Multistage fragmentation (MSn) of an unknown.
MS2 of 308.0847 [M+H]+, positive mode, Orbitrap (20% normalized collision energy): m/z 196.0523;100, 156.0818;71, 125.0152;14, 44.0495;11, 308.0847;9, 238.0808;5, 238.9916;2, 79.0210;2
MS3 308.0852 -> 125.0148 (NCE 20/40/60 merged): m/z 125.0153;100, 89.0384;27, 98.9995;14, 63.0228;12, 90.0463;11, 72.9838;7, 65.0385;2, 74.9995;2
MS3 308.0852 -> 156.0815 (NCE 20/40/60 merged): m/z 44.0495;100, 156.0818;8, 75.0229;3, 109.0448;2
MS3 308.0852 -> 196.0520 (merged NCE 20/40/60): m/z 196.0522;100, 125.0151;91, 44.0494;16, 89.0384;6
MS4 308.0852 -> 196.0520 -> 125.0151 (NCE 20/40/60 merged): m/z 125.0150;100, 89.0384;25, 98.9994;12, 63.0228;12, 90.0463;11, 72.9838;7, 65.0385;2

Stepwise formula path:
C16H16ClFNO2+ -(C9H10FNO2)-> C7H6Cl+
C16H16ClFNO2+ -(C8H5ClO)-> C8H11FNO+
C16H16ClFNO2+ -(C6H5FO)-> C10H11ClNO+ -(C3H5NO)-> C7H6Cl+
{"formula": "C16H15ClFNO2", "smiles": "O=C(Cc1ccc(Cl)cc1)NCCOc1ccc(F)cc1"}
